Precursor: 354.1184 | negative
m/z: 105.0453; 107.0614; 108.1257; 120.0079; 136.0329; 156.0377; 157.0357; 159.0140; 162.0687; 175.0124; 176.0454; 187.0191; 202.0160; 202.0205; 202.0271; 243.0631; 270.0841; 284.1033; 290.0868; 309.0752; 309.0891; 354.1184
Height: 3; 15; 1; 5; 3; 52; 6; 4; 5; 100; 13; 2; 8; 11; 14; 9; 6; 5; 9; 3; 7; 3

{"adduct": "[M-H]-", "candidate_formulas": "C15H16F3N5O2 (+0.2 ppm), C10H17ClF3N9 (+2.6 ppm), C9H21ClF3N5O4 (+6.4 ppm), C16H25Cl2F2NO (-6.9 ppm), C14H18FN5O5 (-9.9 ppm); 71 CHNOPSFCl formulas within 10 ppm", "formula": "C15H16F3N5O2", "fragments": "176.0454 C8H6N3O2-, 156.0377 C6H4F2N3-, 120.0079 C6H2NO2-, 107.0614 C6H7N2-, 105.0453 C6H5N2-", "smiles": "CC1Cc2c(C(=O)NCc3ncc(C(F)(F)F)cn3)n[nH]c2C(C)O1", "instrument": "Bruker timsTOF Pro 2", "collision_energy": "40 eV", "ccs": "195.3"}
